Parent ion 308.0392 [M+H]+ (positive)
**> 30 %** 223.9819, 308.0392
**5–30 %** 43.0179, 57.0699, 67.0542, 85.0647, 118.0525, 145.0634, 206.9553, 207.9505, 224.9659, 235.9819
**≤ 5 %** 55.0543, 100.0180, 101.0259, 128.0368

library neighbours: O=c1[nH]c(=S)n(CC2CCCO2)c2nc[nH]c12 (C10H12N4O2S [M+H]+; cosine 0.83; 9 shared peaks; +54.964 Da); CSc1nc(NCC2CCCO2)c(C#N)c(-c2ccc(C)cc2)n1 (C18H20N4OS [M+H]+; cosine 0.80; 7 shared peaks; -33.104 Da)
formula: C13H14BrN3O
fragments: 235.9819 C9H7BrN3+; 223.9819 C8H7BrN3+; 145.0634 C8H7N3+; 85.0647 C5H9O+; 67.0542 C5H7+
diagnostic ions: 57.0699 = butyl cation
groups: benzene ring; pyrimidine; aryl bromide
smiles: O1CCCC1CNc1ncc2cc(Br)ccc2n1
name: 6-bromo-N-[(oxolan-2-yl)methyl]quinazolin-2-amine
instrument: Orbitrap ID-X, MSn scans merged into one pseudo-MS2
collision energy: merged NCE 20/40/45/60
